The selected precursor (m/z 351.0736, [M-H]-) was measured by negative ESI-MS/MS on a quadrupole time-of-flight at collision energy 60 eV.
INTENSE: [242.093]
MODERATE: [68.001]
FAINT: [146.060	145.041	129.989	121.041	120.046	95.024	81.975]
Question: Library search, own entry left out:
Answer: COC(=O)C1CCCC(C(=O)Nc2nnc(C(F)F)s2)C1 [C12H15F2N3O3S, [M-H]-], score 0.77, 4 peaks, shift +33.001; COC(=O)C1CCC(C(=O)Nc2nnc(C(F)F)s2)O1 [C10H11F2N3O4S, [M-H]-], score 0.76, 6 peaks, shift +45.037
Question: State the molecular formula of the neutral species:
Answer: C15H14F2N4O2S
Question: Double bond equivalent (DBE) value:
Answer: 10
Question: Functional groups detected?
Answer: amide; benzene ring; pyrrolidine
Question: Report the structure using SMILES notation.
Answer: c1ccccc1C(=O)N1CCCC1C(=O)Nc1nnc(C(F)F)s1
Question: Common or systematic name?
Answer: 1-benzoyl-N-[5-(difluoromethyl)-1,3,4-thiadiazol-2-yl]pyrrolidine-2-carboxamide
